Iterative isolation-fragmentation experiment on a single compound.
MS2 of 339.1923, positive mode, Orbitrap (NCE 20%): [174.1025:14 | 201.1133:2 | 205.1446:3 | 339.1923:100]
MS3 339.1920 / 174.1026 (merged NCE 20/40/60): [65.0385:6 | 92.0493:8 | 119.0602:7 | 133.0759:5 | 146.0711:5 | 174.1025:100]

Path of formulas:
C18H23N6O+, minus C8H11N3O gives C10H12N3+
- What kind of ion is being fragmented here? [M+H]+
- Which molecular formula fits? C18H22N6O
- Identity: N-(1-{5H,6H,7H-cyclopenta[c]pyridazin-3-yl}azetidin-3-yl)-3-cyclopropyl-N-methyl-1H-pyrazole-5-carboxamide
- Elucidated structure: CN(C(=O)c1cc(C2CC2)[nH]n1)C1CN(c2cc3c(nn2)CCC3)C1
